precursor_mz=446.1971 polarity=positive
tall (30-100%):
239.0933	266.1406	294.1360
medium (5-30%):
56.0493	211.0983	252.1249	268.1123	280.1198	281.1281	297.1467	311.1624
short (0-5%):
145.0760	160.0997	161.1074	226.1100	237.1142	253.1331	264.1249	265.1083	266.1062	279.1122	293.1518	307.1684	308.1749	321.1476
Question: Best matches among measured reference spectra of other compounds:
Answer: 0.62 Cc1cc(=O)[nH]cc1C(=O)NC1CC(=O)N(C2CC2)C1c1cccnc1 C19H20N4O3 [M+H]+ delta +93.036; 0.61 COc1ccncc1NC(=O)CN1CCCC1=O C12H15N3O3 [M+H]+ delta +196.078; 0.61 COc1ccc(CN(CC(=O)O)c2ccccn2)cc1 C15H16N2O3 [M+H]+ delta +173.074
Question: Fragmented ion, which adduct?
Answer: [M+H]+
Question: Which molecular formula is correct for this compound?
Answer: C20H27N7O3S
Question: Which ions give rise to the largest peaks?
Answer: 294.1360 C16H16N5O+, 266.1406 C15H16N5+, 239.0933 C13H11N4O+
Question: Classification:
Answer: Piperazines
Question: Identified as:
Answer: Cerdulatinib
Question: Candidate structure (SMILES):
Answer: CCS(=O)(=O)N1CCN(c2ccc(Nc3ncc(C(N)=O)c(NC4CC4)n3)cc2)CC1
Question: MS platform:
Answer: Orbitrap ID-X
Question: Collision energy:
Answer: NCE 60%
